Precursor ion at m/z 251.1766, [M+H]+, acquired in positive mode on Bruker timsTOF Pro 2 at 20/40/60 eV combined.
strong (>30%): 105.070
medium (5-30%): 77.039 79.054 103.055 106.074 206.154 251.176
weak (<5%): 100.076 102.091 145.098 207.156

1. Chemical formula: C14H22N2O2
2. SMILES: COCCN(Cc1cccc(C)c1)C(C)C(N)=O
